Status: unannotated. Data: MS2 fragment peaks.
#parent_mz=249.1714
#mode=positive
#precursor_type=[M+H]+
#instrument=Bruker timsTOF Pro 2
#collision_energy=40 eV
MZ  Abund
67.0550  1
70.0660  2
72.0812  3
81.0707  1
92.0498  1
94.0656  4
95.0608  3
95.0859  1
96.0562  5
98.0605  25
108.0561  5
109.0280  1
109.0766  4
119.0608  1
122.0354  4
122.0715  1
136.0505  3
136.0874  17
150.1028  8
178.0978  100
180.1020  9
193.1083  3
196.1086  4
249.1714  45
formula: C13H20N4O
smiles: C1(C)(C)CCc2nnc(C(=O)N3CCCC3)n2C1
